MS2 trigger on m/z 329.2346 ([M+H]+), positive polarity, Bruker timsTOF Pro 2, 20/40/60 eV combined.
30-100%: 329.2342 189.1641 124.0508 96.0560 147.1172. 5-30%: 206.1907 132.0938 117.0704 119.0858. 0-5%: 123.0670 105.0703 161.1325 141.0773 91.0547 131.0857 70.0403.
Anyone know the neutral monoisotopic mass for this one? 328.2263
What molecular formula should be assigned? C19H28N4O
Major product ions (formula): 206.1907 C14H24N+; 189.1641 C14H21+; 132.0938 C10H12+; 124.0508 C5H6N3O+; 123.0670 C5H7N4+; 119.0858 C9H11+; 117.0704 C9H9+; 96.0560 C4H6N3+
Which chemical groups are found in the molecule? amide; benzene ring
Assigned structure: CC(C)(C)c1ccc(C(C)(C)CNC(=O)CCc2nnc[nH]2)cc1
